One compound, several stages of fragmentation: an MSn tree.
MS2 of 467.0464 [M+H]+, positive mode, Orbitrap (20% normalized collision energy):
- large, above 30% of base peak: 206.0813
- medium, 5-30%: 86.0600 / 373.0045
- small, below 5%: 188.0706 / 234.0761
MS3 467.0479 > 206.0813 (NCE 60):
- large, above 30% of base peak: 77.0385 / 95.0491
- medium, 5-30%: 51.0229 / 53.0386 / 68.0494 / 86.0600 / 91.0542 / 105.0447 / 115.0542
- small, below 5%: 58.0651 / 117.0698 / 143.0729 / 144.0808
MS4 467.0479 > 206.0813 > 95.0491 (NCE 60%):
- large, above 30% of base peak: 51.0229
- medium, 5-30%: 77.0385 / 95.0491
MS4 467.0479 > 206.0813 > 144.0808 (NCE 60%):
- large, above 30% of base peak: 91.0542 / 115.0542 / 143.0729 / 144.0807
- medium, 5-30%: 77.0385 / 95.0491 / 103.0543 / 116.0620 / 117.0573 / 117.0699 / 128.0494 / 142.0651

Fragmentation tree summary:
C19H20IN2O4+ -(C8H8INO)-> C11H12NO3+ -(C5H5NO2)-> C6H7O+
C19H20IN2O4+ -(C8H8INO)-> C11H12NO3+ -(CH2O3)-> C10H10N+
1. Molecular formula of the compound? C19H19IN2O4
2. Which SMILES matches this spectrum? Cc1cc(I)ccc1NC(=O)C1CC(O)CN1C(=O)Oc1ccccc1
